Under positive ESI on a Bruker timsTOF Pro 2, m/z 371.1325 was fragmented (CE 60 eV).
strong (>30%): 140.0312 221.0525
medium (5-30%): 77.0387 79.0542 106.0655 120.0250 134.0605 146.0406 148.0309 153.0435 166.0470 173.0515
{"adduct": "[M+H]+", "candidate_formulas": "C13H24ClFN4O3S (+2.9 ppm), C19H16F2N4O2 (+2.9 ppm), C8H22ClF3N8OS (-6.9 ppm), C12H21F2N4O5P (+9.4 ppm); 116 CHNOPSFCl formulas within 10 ppm", "formula": "C19H16F2N4O2", "fragments": "221.0525 C11H7F2N2O+, 173.0515 C10H6FN2+, 134.0605 C8H8NO+, 106.0655 C7H8N+, 79.0542 C6H7+", "diagnostic_ions": "77.0387 = phenyl", "smiles": "Cc1cn(-c2c(F)cccc2F)nc1C(=O)NCc1cccc(C(N)=O)c1", "name": "N-[(3-carbamoylphenyl)methyl]-1-(2,6-difluorophenyl)-4-methyl-1H-pyrazole-3-carboxamide"}
